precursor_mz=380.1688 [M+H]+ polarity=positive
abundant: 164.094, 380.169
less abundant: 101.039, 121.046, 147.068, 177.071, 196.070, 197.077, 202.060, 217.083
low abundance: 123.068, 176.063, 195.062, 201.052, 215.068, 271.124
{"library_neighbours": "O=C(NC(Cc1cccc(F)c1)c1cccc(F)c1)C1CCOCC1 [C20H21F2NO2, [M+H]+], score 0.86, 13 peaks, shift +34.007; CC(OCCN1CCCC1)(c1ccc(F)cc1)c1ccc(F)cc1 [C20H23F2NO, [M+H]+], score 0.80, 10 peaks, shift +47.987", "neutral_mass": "379.1609", "candidate_formulas": "C21H19F2N5 (+1.8 ppm), C17H24F3NO5 (+2.3 ppm), C14H24F2N5O3P (+8.0 ppm); 77 CHNOPSFCl formulas within 10 ppm", "formula": "C21H19F2N5", "fragments": "217.083 C14H11F2+, 197.077 C14H10F+, 177.071 C14H9+, 164.094 C7H10N5+, 147.068 C7H7N4+, 121.046 C8H6F+, 101.039 C8H5+", "smiles": "Cc1nc(NC(Cc2cccc(F)c2)c2cccc(F)c2)c2cnn(C)c2n1", "instrument": "Bruker timsTOF Pro 2", "collision_energy": "stepped 20/40/60 eV", "ccs": "189.8"}
